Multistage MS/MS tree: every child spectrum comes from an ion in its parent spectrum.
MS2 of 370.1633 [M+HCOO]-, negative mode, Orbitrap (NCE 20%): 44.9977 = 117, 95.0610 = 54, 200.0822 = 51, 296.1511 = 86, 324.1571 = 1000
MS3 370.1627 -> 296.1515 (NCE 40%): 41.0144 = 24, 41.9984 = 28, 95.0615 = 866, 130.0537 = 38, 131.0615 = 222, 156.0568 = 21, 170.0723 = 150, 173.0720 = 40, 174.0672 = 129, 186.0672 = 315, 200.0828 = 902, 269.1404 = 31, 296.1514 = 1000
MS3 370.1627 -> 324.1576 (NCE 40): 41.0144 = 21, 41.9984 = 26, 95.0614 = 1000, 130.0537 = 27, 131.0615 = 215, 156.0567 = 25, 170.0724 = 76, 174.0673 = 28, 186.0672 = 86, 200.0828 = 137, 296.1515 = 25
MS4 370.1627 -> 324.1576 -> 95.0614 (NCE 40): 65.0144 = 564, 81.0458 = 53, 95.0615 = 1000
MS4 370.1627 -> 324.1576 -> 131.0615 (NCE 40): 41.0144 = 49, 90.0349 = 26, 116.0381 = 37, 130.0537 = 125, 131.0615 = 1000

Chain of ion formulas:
C17H20N7O3- -(CH2O2)-> C16H18N7O- -(C11H11N5O)-> C5H7N2-
Which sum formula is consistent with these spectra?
C16H19N7O
What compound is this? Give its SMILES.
Cc1cc(C)n(CCNC(=O)c2ccc(C)c(-n3cnnn3)c2)n1
What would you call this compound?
EiM08-40251
